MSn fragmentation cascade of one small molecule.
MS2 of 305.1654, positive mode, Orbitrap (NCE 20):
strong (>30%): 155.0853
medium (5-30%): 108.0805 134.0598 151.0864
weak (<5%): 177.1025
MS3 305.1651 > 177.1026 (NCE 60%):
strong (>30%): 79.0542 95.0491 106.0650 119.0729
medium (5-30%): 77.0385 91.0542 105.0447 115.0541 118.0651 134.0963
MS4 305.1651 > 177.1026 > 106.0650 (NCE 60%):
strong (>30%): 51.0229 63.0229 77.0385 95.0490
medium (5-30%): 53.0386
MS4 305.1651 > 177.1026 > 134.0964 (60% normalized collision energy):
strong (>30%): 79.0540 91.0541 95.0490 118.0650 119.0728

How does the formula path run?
C20H21N2O+ -(C10H8)-> C10H13N2O+ -(C3H5NO)-> C7H8N+
C20H21N2O+ -(C10H8)-> C10H13N2O+ -(CHNO)-> C9H12N+
Precursor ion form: [M+H]+
Determine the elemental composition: C20H20N2O
Top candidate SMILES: Cc1ccc(N)cc1C(=O)NC(C)c1cccc2ccccc12
